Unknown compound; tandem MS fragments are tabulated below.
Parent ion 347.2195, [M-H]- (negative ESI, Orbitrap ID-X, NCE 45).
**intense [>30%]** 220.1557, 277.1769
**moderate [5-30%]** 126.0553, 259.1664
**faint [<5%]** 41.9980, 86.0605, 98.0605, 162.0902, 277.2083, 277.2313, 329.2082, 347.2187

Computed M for [M-H]-: 347.2195 + 1.0073 = 348.2268
12 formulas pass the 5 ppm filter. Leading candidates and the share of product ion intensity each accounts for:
C17H36N2OS2 -0.4 ppm, 57%
C17H28N6O2 -1.7 ppm, 98%
C12H28F4N6O +2.0 ppm, 64%
C16H32N2O6 +2.1 ppm, 94%
C18H37O2PS +4.6 ppm, 63%
Going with C17H28N6O2 here - most fragments fit it, -1.7 ppm off, RDBE 7.
Fragment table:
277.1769 C13H21N6O-, loss of C4H6O
259.1664 C13H19N6-, loss of C4H8O2
220.1557 C11H18N5-, loss of C6H9NO2
Substructures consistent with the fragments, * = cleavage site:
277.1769 *NCC(=O)Nc1c(C)nc(N2CCN(C)CC2)nc1C
220.1557 *Nc1c(C)nc(N2CCN(C)CC2)nc1C
Correct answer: CCCC(=O)NCC(=O)Nc1c(C)nc(N2CCN(C)CC2)nc1C with formula C17H28N6O2
